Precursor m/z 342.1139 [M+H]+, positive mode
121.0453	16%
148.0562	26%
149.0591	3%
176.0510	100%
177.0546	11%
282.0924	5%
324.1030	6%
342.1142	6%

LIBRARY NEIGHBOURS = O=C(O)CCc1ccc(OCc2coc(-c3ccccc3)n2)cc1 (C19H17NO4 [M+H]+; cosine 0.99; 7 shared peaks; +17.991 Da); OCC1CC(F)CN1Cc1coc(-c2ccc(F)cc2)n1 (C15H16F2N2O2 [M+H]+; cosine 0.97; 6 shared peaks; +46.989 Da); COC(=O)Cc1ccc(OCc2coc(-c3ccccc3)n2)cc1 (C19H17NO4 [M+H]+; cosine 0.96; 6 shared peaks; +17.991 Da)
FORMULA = C19H16FNO4
FRAGMENTS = 324.1030 C19H15FNO3+; 282.0924 C17H13FNO2+; 176.0510 C10H7FNO+; 148.0562 C9H7FN+
GROUPS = carboxylic acid; benzene ring; aryl fluoride
SMILES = O=C(O)CCc1ccc(OCc2coc(-c3cccc(F)c3)n2)cc1
INSTRUMENT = Bruker timsTOF Pro 2
COLLISION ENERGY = 20 eV
CCS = 170.5
